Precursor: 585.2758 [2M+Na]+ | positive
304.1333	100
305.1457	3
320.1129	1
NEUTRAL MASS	281.1427
FORMULA	C15H20FNO3
INSTRUMENT	Bruker timsTOF Pro 2
COLLISION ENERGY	stepped 20/40/60 eV
CCS	215.7
